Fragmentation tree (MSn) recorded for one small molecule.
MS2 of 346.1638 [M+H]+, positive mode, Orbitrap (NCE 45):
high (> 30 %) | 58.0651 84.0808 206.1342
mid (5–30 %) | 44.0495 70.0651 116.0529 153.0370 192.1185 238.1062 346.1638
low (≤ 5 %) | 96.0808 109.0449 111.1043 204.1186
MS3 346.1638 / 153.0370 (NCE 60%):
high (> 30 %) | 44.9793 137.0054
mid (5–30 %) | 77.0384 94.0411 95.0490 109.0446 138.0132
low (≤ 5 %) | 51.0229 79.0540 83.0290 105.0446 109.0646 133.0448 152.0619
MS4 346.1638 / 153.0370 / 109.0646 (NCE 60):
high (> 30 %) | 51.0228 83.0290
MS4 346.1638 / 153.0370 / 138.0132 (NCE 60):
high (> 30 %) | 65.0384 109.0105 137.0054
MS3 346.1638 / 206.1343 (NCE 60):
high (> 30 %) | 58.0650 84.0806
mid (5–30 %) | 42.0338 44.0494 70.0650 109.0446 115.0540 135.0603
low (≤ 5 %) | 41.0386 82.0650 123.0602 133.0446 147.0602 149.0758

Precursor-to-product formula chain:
C20H25FNOS+, minus C12H16FN gives C8H9OS+, minus CS gives C7H9O+
C20H25FNOS+, minus C12H16FN gives C8H9OS+, minus CH3 gives C7H6OS+
C20H25FNOS+, minus C7H8OS gives C13H17FN+
Formula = C20H24FNOS
Smiles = COc1ccc(SCC2CN(C)CCC2c2ccc(F)cc2)cc1
Name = 4-({[4-(4-fluorophenyl)-1-methyl-3-piperidinyl]methyl}sulfanyl)phenyl methyl ether
